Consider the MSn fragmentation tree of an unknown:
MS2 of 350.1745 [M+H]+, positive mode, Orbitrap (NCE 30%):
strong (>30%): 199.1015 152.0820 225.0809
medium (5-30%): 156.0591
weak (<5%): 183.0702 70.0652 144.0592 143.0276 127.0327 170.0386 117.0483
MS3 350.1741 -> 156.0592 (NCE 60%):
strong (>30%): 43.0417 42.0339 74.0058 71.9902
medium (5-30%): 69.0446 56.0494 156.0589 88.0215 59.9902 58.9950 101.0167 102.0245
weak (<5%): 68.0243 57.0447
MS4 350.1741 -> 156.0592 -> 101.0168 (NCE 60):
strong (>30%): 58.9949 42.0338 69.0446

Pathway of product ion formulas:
C15H24N7OS+ -(C9H14N4O)-> C6H10N3S+ -(C3H5N)-> C3H5N2S+
Formula: C15H23N7OS
Smiles: CCc1nsc(N2CCN(C(=O)Nc3cn(C)nc3CC)CC2)n1
